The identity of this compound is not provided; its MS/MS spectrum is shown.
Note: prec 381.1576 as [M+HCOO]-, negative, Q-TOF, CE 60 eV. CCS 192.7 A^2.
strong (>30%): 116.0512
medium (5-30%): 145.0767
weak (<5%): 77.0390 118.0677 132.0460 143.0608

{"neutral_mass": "336.1586", "fragments": "145.0767 C9H9N2-; 143.0608 C9H7N2-; 116.0512 C8H6N-; 77.0390 C6H5-", "formula": "C19H20N4O2", "rdbe": "12", "smiles": "c1ccnn1-c1ccccc1CNC(=O)NC(CO)c1ccccc1"}
